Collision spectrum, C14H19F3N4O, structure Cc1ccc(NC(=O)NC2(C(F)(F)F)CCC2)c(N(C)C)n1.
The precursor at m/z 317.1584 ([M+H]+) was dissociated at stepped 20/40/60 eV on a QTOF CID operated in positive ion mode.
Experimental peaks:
dominant [> 30 %] at m/z 137.095, 152.119, 178.098 [C9H12N3O+], 317.159 [C14H20F3N4O+].
intermediate [5–30 %] at m/z 93.057, 108.068 [C6H8N2+], 109.076 [C6H9N2+], 134.072 [C7H8N3+], 135.056 [C7H7N2O+], 136.087 [C7H10N3+], 163.075.
minor [≤ 5 %] at m/z 103.036 [C5H5F2+].
